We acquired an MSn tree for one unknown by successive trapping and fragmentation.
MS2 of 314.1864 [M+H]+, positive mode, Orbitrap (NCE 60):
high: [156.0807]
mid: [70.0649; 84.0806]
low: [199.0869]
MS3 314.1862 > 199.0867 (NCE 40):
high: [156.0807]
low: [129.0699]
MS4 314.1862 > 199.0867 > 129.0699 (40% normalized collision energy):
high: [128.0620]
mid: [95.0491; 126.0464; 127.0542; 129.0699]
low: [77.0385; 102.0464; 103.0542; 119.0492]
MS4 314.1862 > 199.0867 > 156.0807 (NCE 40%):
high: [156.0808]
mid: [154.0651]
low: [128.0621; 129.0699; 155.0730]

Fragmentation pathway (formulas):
C18H24N3O2+ -(C6H13NO)-> C12H11N2O+ -(CHNO)-> C11H10N+
FORMULA	C18H23N3O2
SMILES	COC1CCN(C(=O)NCCc2cccc3cccnc23)CC1
